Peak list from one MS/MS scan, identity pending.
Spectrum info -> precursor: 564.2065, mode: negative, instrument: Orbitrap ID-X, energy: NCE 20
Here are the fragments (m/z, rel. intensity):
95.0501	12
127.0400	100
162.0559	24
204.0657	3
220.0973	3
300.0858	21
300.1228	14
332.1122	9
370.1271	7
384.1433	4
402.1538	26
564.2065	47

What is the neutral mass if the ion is [M-H]-? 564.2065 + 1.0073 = 565.2138 Da.
We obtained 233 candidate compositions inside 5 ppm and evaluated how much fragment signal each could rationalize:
C29H29F2N5O5 +0.2 ppm, 100%
C25H34F3NO10 +0.5 ppm, 100%
C31H35NO7S +0.6 ppm, 100%
C27H35NO12 -3.8 ppm, 100%
Candidate C27H35NO12 preferred (-3.8 ppm, RDBE 11); candidates such as C29H29F2N5O5 achieve the same coverage only with more heteroatom kinds.
Observed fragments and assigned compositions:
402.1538 C21H24NO7-, loss of an anhydrohexose (C6H10O5)
384.1433 C21H22NO6-, loss of a hexose (C6H12O6)
370.1271 C17H22O9-, loss of C10H12NO3
332.1122 C17H18NO6-, loss of C10H16O6
300.1228 C17H18NO4-, loss of C10H16O8
162.0559 C9H8NO2-, loss of C18H26O10
127.0400 C6H7O3-, loss of C21H27NO9
95.0501 C6H7O-, loss of C21H27NO11
Name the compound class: Lipids and lipid-like molecules > Prenol lipids > Terpene glycosides
Hit: Ipecoside, C27H35NO12, C=CC1C(OC2OC(CO)C(O)C(O)C2O)OC=C(C(=O)OC)C1CC1c2cc(O)c(O)cc2CCN1C(C)=O
